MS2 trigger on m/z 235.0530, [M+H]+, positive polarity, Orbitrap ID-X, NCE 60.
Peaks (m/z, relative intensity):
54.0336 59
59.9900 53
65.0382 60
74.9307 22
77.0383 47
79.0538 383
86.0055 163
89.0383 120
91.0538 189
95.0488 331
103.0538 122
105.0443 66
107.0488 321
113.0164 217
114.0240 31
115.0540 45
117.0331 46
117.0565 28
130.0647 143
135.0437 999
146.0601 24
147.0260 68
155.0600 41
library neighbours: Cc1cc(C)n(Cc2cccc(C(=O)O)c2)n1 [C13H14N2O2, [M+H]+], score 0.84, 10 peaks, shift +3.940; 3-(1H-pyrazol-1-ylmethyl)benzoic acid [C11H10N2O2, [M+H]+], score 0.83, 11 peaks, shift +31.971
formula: C11H10N2O2S
fragments: 135.0437 C8H7O2+, 95.0488 C6H7O+, 79.0538 C6H7+
name: 3-[(2-amino-1,3-thiazol-5-yl)methyl]benzoic acid
smiles: Nc1ncc(Cc2cccc(C(=O)O)c2)s1
